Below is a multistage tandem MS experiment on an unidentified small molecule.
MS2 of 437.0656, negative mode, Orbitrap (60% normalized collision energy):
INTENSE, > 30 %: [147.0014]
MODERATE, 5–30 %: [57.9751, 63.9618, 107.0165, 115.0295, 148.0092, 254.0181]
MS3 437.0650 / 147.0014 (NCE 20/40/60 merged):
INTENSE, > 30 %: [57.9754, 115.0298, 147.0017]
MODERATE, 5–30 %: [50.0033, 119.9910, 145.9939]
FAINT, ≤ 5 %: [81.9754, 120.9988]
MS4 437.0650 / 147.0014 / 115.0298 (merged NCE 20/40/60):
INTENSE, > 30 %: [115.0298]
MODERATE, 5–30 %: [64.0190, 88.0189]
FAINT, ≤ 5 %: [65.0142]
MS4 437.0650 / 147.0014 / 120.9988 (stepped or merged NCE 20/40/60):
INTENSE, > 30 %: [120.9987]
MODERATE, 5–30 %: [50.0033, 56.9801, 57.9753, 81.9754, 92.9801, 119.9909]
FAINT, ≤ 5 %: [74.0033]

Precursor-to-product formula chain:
C19H21N2O4S3-, minus C12H18O4S2 gives C7H3N2S-, minus S gives C7H3N2-
C19H21N2O4S3-, minus C12H18O4S2 gives C7H3N2S-, minus CN gives C6H3NS-
Identify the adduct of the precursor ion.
[M-H]-
Which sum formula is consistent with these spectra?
C19H22N2O4S3
Q: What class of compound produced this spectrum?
Benzene and substituted derivatives / Sulfanilides
Annotation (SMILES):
n1c(S(=O)(=O)CCC)sc2cc(NS(=O)(=O)Cc3cc(C)ccc3C)ccc12
Proper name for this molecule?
1-(2,5-DIMETHYLPHENYL)-N-[2-(PROPANE-1-SULFONYL)-1,3-BENZOTHIAZOL-6-YL]METHANESULFONAMIDE
